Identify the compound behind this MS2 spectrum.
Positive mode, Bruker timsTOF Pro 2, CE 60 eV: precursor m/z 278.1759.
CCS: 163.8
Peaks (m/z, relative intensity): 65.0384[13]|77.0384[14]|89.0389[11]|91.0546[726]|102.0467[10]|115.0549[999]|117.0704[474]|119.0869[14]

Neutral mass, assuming [M+H]+: 278.1759 - 1.0073 = 277.1686 Da.
Formula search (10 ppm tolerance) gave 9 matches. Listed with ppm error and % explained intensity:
C16H23NO3 +3.0 ppm, 100%
C14H20FN5 -6.0 ppm, 100%
C9H20FN7O2 +8.6 ppm, 46%
Although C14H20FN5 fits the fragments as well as C16H23NO3 does, the formula is C16H23NO3 (+3.0 ppm, RDBE 6).
Explained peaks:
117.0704 C9H9+, loss of C7H15NO3
115.0549 C9H7+, loss of C7H17NO3
91.0546 C7H7+, loss of C9H17NO3; benzyl/tropylium
Hence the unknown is COC1CC(CO)N(Cc2cccc3c2CCOC3)C1, corresponding to C16H23NO3.
